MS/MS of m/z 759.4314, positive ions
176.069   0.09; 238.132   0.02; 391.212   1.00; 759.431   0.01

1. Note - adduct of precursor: [2M+Na]+
2. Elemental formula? C21H28N4O2
3. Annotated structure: O=C(CCCNC(=O)C1CC1)Nc1nc2ccccc2n1C1CCCCC1
4. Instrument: Bruker timsTOF Pro 2
5. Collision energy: 20/40/60 eV combined
6. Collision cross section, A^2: 279.6
